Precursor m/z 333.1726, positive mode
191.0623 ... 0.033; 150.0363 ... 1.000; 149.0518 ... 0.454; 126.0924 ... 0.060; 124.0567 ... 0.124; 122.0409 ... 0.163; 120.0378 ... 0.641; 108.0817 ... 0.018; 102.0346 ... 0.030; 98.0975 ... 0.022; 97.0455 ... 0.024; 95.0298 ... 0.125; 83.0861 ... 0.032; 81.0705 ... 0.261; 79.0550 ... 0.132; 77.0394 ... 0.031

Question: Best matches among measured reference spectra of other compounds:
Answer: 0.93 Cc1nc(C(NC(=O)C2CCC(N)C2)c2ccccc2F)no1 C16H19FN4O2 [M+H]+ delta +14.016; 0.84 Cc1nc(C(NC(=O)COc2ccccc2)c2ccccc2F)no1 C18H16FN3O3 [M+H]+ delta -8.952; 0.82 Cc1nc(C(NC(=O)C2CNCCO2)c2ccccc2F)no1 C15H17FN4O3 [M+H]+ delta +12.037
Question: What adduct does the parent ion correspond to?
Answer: [M+H]+
Question: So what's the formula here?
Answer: C17H21FN4O2
Question: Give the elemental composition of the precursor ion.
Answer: C17H22FN4O2+
Question: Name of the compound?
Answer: 3-amino-N-[(2-fluorophenyl)(5-methyl-1,2,4-oxadiazol-3-yl)methyl]cyclohexane-1-carboxamide
Question: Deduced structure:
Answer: c1(C)nc(C(NC(=O)C2CCCC(N)C2)c2ccccc2F)no1
Question: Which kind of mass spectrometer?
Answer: Bruker timsTOF Pro 2
Question: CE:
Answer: 60 eV
Question: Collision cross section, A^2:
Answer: 182.1
